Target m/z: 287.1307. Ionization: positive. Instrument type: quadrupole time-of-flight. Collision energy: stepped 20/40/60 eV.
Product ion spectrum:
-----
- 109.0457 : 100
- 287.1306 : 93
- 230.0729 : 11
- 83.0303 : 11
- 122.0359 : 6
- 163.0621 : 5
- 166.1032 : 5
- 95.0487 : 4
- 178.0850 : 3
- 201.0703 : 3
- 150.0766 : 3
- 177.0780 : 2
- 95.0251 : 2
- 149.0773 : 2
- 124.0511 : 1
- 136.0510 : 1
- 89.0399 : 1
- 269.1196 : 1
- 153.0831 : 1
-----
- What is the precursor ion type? [M+H]+
- MONOISOTOPIC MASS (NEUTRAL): 286.1230
- Formula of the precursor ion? C15H16FN4O+
- MS2 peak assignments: 230.0729 C12H9FN3O+; 166.1032 C10H13FN+; 163.0621 C7H7N4O+; 122.0359 C5H4N3O+; 109.0457 C7H6F+
- Which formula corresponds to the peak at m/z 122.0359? C5H4N3O+
- Which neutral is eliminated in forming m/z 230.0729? C3H7N
- Which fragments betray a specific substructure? 109.0457 = fluorobenzyl
- what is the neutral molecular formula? C15H15FN4O
- How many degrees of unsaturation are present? 10
- Which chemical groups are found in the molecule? amide, aniline nitrogen, benzene ring, pyrimidine, aryl fluoride
- Any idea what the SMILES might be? Nc1ncncc1C(=O)N(Cc1ccc(F)cc1)C1CC1
